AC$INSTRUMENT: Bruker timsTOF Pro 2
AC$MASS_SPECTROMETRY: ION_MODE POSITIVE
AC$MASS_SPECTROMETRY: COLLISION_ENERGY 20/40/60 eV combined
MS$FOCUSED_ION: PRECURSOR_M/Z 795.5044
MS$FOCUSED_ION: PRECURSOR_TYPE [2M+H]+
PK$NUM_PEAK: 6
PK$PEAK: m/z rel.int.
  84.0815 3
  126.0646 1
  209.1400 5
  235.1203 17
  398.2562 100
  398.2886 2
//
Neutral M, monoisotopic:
397.2478
Which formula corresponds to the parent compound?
C22H31N5O2
Give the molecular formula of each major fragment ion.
398.2562 C22H32N5O2+, 235.1203 C11H15N4O2+, 209.1400 C10H17N4O+
Are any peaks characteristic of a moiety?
84.0815 = tetrahydropyridinium (piperidine type)
Give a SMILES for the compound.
COc1ccnc(NC2CCN(C(=O)NCC(C)(C)Cc3ccccc3)CC2)n1
What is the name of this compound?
N-(2,2-dimethyl-3-phenylpropyl)-4-[(4-methoxypyrimidin-2-yl)amino]piperidine-1-carboxamide
